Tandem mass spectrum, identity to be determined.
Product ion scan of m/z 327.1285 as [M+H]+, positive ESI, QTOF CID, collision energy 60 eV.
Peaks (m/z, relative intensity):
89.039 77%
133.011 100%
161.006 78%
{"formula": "C17H18N4OS", "smiles": "O=C(c1cc2ccccc2s1)N1CCC(Cn2cncn2)CC1"}
